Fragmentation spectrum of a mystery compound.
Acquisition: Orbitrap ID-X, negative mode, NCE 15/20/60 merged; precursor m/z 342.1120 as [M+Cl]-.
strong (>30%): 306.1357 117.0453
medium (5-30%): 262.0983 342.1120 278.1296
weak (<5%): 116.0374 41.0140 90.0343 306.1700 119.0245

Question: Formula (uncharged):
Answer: C17H17N5O
Question: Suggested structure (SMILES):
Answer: CC(C)c1ccc(NC(=O)c2cccc(-n3cnnn3)c2)cc1
